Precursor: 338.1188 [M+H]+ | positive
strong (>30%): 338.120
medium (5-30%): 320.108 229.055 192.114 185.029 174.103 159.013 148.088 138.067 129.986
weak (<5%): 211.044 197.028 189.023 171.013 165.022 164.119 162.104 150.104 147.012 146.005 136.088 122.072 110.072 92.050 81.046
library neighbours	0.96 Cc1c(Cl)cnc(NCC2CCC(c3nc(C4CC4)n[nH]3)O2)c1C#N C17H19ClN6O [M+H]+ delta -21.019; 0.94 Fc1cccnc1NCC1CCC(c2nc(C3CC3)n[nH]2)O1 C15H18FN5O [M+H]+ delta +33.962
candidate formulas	C14H22Cl2FN3O (-2.6 ppm), C15H17ClFN5O (+2.8 ppm), C10H17ClF5N5 (+6.7 ppm), C12H23ClF3NO2S (+7.4 ppm); 66 CHNOPSFCl formulas within 10 ppm
formula	C15H17ClFN5O
precursor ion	C15H18ClFN5O+
neutral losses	H2O (water) to 320.108
smiles	Fc1cc(Cl)cnc1NCC1CCC(c2nc(C3CC3)n[nH]2)O1
instrument	Bruker timsTOF Pro 2
collision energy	20/40/60 eV combined
ccs	173.5
